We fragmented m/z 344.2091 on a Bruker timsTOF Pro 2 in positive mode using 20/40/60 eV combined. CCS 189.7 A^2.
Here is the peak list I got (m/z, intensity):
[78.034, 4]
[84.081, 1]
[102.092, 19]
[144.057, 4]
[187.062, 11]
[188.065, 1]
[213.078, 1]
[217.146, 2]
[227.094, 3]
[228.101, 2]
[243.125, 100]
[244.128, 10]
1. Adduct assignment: [M+H]+
2. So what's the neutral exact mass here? 343.2008
3. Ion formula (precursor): C18H26N5O2+
4. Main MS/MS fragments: 243.125 C13H15N4O+, 187.062 C9H7N4O+, 144.057 C8H6N3+, 102.092 C5H12NO+, 78.034 C5H4N+
5. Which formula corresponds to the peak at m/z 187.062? C9H7N4O+
6. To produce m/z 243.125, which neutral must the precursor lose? C5H11NO
7. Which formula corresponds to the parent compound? C18H25N5O2
8. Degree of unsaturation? 9
9. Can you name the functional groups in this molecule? alcohol, urea, pyridine, pyrrolidine, pyrazole
10. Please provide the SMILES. CC(C)(C)c1cc(NC(=O)N2CCCC2CO)n(-c2ccccn2)n1
11. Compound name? N-[3-tert-butyl-1-(pyridin-2-yl)-1H-pyrazol-5-yl]-2-(hydroxymethyl)pyrrolidine-1-carboxamide
